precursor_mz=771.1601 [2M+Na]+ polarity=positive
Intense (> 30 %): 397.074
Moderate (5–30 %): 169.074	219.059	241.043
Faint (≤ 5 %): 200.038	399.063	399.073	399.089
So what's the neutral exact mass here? 374.0849. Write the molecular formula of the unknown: C17H15FN4O3S. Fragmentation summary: 169.074 C9H10N2Na+. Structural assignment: CCn1c(SCC(=O)Nc2cc([N+](=O)[O-])ccc2F)nc2ccccc21. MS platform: Bruker timsTOF Pro 2. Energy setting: 60 eV. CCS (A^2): 249.3.
